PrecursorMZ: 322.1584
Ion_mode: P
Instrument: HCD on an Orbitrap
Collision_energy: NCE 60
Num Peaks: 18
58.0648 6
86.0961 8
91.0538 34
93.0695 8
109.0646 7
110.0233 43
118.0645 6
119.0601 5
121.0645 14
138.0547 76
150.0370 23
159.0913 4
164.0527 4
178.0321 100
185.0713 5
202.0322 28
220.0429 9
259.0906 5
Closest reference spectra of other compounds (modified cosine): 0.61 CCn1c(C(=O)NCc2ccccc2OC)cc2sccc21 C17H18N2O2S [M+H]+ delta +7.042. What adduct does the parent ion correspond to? [M+H]+. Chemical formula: C16H23N3O2S. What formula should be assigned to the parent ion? C16H24N3O2S+. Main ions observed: 202.0322 C11H8NOS+, 178.0321 C9H8NOS+, 138.0547 C7H8NO2+, 110.0233 C5H4NO2+, 91.0538 C7H7+. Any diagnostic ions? 58.0648 = dimethyliminium. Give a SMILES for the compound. Cc1ccc2c(c1)NC(=O)C(CC(=O)NCCCN(C)C)S2.
